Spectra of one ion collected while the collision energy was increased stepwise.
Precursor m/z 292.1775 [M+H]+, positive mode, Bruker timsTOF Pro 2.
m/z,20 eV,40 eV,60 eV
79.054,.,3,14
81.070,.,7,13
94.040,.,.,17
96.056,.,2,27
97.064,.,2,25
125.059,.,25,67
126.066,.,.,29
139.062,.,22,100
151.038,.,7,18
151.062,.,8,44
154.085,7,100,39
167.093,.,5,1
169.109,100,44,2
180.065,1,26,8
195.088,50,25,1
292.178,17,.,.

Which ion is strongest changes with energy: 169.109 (C7H13N4O+) at the low end, 139.062 (C5H7N4O+) at the high end.
Formula: C14H21N5O2
Smiles: COc1ncnc(N(C)C)c1NC(=O)NC1CC=CCC1
